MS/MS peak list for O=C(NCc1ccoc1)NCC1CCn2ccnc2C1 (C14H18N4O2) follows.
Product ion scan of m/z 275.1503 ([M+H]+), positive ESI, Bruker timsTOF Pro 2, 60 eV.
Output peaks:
m/z, Intensity
81.0346, 8
81.0457, 16
82.0533, 10
94.0529, 3
95.0610, 7
106.0532, 6
107.0612, 13
119.0615, 17
120.0685, 13
121.0769, 100
133.0765, 5
135.0921, 23
178.0979, 36
